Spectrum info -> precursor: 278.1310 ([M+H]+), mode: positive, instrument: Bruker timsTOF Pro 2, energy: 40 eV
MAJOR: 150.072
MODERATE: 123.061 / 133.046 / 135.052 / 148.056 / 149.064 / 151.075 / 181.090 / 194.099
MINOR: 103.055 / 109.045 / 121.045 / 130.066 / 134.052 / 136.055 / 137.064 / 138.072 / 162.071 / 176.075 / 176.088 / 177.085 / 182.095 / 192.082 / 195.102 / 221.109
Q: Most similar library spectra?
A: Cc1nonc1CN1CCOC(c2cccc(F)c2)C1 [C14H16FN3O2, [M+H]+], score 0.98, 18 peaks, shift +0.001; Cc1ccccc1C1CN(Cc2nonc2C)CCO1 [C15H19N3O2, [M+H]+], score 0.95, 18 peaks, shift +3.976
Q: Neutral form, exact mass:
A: 277.1227
Q: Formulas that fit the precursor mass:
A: C11H17F2N3O3 (-0.3 ppm), C9H19F4N3S (+0.5 ppm), C14H16FN3O2 (+3.9 ppm); 18 CHNOPSFCl formulas within 10 ppm
Q: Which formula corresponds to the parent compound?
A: C14H16FN3O2
Q: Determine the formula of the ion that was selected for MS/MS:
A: C14H17FN3O2+
Q: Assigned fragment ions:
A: 194.099 C11H13FNO+, 181.090 C10H12FNO+, 150.072 C9H9FN+, 149.064 C9H8FN+, 148.056 C9H7FN+, 137.064 C8H8FN+, 133.046 C9H6F+, 123.061 C8H8F+
Q: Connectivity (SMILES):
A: Cc1nonc1CN1CCOC(c2ccc(F)cc2)C1
Q: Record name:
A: 2-(4-fluorophenyl)-4-[(4-methyl-1,2,5-oxadiazol-3-yl)methyl]morpholine
